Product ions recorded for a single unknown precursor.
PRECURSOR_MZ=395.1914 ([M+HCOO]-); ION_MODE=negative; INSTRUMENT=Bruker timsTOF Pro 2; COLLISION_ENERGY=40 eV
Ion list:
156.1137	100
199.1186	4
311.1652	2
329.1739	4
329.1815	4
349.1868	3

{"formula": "C15H25F3N4O2", "smiles": "FC(F)(F)C1CCCC(NC(=O)NC2CCN(CC(N)=O)CC2)C1"}
